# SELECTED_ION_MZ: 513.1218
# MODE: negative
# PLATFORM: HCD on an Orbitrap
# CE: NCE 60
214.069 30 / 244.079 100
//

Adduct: [M-H]-
Candidate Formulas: C25H21F3N4O3S (+0.8 ppm), C30H27ClN2S2 (-2.6 ppm), C20H27F4N2O5PS (-4.6 ppm); 272 CHNOPSFCl formulas within 5 ppm
Formula: C25H21F3N4O3S
Fragments: 214.069 C13H12NS-
Class: Azoles / Oxadiazoles
Smiles: n1c(-c2cccc(C(=O)NCC3(c4nc(-c5ccccc5)cs4)CCOCC3)c2)noc1C(F)(F)F
